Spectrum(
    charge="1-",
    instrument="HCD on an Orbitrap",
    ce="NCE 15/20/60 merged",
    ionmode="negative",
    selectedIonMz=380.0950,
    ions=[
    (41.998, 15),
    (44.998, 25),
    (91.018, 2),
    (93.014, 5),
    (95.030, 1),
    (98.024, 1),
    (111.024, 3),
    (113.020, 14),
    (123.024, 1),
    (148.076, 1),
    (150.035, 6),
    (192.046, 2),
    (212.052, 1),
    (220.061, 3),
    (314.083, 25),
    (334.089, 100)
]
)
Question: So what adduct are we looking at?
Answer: [M+HCOO]-
Question: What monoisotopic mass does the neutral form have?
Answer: 335.0969
Question: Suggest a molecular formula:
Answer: C17H15F2NO4
Question: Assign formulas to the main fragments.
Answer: 334.089 C17H14F2NO4-; 314.083 C17H13FNO4-; 113.020 C6H3F2-; 93.014 C6H2F-; 44.998 CHO2-; 41.998 CNO-
Question: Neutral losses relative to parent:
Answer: CH2O2 (formic acid from the adduct) to 334.089
Question: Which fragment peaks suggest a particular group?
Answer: 41.998 = cyanate
Question: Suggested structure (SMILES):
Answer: CC(O)(CNC(=O)c1ccc(F)cc1F)c1ccc2c(c1)OCO2
